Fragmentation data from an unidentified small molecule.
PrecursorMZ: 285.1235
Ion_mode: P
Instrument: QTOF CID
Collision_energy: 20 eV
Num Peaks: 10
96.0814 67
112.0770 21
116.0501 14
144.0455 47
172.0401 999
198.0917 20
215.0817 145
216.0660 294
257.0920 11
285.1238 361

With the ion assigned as [M+H]+, the free molecule has mass 285.1235 - 1.0073 = 284.1162.
Only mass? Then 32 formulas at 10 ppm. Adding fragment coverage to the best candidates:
C16H16N2O3 +0.5 ppm, 100%
C9H13FN8O2 +5.9 ppm, 100%
C12H12N8O +9.9 ppm, 100%
Peak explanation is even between C16H16N2O3 and C12H12N8O. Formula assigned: C16H16N2O3 (+0.5 ppm, RDBE 10).
Fragment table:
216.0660 C12H10NO3+, loss of C4H7N
215.0817 C12H11N2O2+, loss of C4H6O
172.0401 C10H6NO2+, loss of C6H11NO
144.0455 C9H6NO+, loss of C7H11NO2
96.0814 C6H10N+, loss of C10H7NO3
Compound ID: 4-(4-phenyl-1,3-oxazole-5-carbonyl)-7-oxa-4-azaspiro[2.5]octane; molecular formula C16H16N2O3; SMILES O=C(c1ocnc1-c1ccccc1)N1CCOCC12CC2
